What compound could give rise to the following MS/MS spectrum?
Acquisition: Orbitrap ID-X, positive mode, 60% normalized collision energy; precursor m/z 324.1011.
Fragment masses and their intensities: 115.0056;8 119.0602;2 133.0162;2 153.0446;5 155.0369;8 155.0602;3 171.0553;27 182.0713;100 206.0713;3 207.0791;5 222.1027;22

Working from [M+H]+: M = 324.1011 - 1.0073 = 323.0938 Da.
Filtering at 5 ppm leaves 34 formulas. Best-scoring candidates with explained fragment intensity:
C17H14ClN5 +0.2 ppm, 99%
C12H11F2N7O2 -1.3 ppm, 90%
C15H10FN7O +2.3 ppm, 90%
C13H15FN5O2P -2.8 ppm, 98%
Final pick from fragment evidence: C17H14ClN5, at +0.2 ppm, RDBE 13.
Main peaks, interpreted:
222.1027 C14H12N3+, loss of C3H3ClN2
207.0791 C13H9N3+, loss of C4H6ClN2
182.0713 C11H8N3+, loss of C6H7ClN2
171.0553 C7H10ClN3+, loss of C10H5N2
155.0369 C7H8ClN2+, loss of C10H7N3
153.0446 C10H5N2+, loss of C7H10ClN3
115.0056 C4H4ClN2+, loss of C13H11N3
Annotated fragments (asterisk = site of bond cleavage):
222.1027 *CC1CN(c2cc(C#N)c3ccccc3n2)C1
207.0791 *C1CN(c2cc(C#N)c3ccccc3n2)C1
171.0553 *N1CC(Cn2cc(Cl)cn2)C1
155.0369 *CC(C*)Cn1cc(Cl)cn1
Everything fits N#Cc1cc(N2CC(Cn3cc(Cl)cn3)C2)nc2ccccc12, a C17H14ClN5 molecule.
